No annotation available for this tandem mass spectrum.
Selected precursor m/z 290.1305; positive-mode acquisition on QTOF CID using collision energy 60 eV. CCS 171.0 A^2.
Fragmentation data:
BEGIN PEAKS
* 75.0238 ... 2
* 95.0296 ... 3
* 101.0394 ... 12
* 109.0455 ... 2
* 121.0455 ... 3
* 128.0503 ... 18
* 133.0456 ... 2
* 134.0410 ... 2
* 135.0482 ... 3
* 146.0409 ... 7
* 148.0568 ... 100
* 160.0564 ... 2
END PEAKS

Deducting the [M+H]+ adduct from the precursor gives 290.1305 - 1.0073 = 289.1232 Da.
Of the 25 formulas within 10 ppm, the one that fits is C15H16FN3O2 (+2.0 ppm, RDBE 9).
Fragment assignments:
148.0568 C9H7FN+, loss of C6H10N2O2
146.0409 C9H5FN+, loss of C6H12N2O2
These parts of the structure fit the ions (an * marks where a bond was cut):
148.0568 *Cc1c[nH]c2cc(F)ccc12
146.0409 *Cc1c[nH]c2cc(F)ccc12
The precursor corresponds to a C15H16FN3O2 species with structure CCN1CN(C(=O)Cc2c[nH]c3cc(F)ccc23)CC1=O.
Positional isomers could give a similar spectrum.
